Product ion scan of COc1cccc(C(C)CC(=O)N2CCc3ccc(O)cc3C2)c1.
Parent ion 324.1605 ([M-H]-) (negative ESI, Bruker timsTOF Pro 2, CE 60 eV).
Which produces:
mass/charge,rel. int.
117.034,4
119.050,81
130.041,5
131.038,60
132.046,7
133.065,6
144.045,35
145.053,6
146.061,100
147.070,5
161.060,3
178.088,3
